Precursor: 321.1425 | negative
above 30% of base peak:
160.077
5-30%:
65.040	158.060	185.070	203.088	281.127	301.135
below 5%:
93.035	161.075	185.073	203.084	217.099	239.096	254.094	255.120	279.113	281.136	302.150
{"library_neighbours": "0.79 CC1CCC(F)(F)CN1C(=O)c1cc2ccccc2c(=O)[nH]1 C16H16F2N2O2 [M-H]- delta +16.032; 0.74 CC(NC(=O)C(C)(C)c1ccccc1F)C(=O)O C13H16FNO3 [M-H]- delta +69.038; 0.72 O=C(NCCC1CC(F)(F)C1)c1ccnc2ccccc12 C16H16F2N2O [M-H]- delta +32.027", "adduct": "[M-H]-", "neutral_mass": "322.1493", "candidate_formulas": "C17H20F2N2O2 (+1.5 ppm), C11H22N4O7 (+2.9 ppm), C7H21F3N8OS (-4.1 ppm), C12H20F6N2O (+5.6 ppm), C12H23FN4O3S (+7.1 ppm); 38 CHNOPSFCl formulas within 10 ppm", "formula": "C17H20F2N2O2", "rdbe": "8", "smiles": "N(CC1CCCC1(F)F)C(=O)c1ccc2c(c1)CCC(=O)N2C", "instrument": "Bruker timsTOF Pro 2", "collision_energy": "40 eV", "ccs": "181.4"}
